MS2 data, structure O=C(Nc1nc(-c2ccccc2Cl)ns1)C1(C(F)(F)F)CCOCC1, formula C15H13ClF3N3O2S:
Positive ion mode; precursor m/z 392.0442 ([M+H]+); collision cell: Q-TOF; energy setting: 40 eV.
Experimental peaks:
intense (>30%) at m/z 105.0515 [C5H7F2+] / 115.0359 [C6H5F2+] / 133.0465 [C6H7F2O+] / 153.0525 [C6H8F3O+] / 212.0049 [C8H7ClN3S+] / 237.9842 [C9H5ClN3OS+] / 392.0447 [C15H14ClF3N3O2S+].
moderate (5-30%) at m/z 169.9832.
CCS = 182.2
